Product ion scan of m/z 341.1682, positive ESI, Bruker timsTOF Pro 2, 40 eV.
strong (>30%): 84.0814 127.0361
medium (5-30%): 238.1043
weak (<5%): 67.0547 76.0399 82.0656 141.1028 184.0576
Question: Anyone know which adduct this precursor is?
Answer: [M+H]+
Question: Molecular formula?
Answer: C17H22F2N2O3
Question: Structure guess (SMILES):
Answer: CCOC(=O)N(C)C1CCN(C(=O)Cc2cc(F)ccc2F)CC1
